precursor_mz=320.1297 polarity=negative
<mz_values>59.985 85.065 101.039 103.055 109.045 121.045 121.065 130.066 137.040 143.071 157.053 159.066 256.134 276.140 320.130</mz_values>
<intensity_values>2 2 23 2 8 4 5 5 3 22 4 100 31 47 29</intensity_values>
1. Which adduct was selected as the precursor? [M-H]-
2. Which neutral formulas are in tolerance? C17H20FNO4 (-2.1 ppm), C8H22F2N5O4P (-2.4 ppm), C9H22ClF2N5O3 (-2.9 ppm); 20 CHNOPSFCl formulas within 5 ppm
3. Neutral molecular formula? C17H20FNO4
4. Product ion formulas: 276.140 C16H19FNO2-; 256.134 C16H18NO2-; 121.065 C8H9O-; 109.045 C7H6F-; 101.039 C8H5-
5. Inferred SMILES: CC1(C(=O)N2CCc3cc(F)c(C(=O)O)cc3C2)CCCOC1
6. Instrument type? Orbitrap ID-X
7. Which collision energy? stepped or merged NCE 15/20/60
